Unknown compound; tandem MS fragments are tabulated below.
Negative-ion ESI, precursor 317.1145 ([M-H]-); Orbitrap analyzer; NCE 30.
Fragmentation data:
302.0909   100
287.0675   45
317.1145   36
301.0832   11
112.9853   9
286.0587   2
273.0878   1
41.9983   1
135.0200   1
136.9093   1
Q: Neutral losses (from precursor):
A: CH3 (a methyl radical) to 302.0909
Q: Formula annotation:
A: C16H18N2O5
Q: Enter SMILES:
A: c1(OC)cc(C(=O)Nc2ccc(OC)nc2)cc(OC)c1OC
